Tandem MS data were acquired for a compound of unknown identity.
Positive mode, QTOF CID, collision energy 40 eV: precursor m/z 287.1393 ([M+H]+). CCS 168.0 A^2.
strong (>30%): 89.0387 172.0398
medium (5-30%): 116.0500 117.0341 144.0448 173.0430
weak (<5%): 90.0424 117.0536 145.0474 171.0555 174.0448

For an [M+H]+ ion, the uncharged species has mass 287.1393 - 1.0073 = 286.1320 Da.
10 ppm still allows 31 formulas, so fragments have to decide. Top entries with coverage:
C16H18N2O3 +1.0 ppm, 91%
C9H18N8OS -1.4 ppm, 78%
C9H15FN8O2 +6.4 ppm, 82%
Record: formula C16H18N2O3; mass accuracy +1.0 ppm; RDBE 9; chosen by fragment support.
Going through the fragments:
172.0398 C10H6NO2+, loss of C6H13NO
144.0448 C9H6NO+, loss of C7H13NO2
116.0500 C8H6N+, loss of C8H13NO3
89.0387 C7H5+, loss of C9H14N2O3
Annotated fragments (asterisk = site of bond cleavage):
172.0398 *C(=O)c1ccc(-c2cnco2)cc1
144.0448 *c1ccc(-c2cnco2)cc1
We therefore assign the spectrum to CC1COCC(C)N1C(=O)c1ccc(-c2cnco2)cc1, a compound of formula C16H18N2O3.
